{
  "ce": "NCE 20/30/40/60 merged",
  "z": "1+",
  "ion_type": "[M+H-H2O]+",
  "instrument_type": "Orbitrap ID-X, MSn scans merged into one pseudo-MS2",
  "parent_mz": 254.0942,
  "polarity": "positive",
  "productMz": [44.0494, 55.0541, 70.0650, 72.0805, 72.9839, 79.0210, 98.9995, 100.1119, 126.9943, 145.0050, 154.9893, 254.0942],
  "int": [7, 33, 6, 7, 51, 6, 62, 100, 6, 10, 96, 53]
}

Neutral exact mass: 271.0975. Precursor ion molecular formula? C13H17ClNO2+. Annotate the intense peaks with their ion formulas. 154.9893 C7H4ClO2+, 100.1119 C6H14N+, 98.9995 C5H4Cl+, 72.0805 C4H10N+, 55.0541 C4H7+. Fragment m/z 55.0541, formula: C4H7+. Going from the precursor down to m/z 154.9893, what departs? C6H13N. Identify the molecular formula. C13H18ClNO3. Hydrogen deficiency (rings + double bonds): 5. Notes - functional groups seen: amide, phenol, alcohol, benzene ring, aryl chloride. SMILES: CCN(CC(C)(C)O)C(=O)c1cc(Cl)ccc1O.
